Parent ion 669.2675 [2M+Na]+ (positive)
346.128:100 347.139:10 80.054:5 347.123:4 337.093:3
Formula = C17H17N5O2
Instrument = Bruker timsTOF Pro 2
Collision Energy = 40 eV
Ccs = 263.7
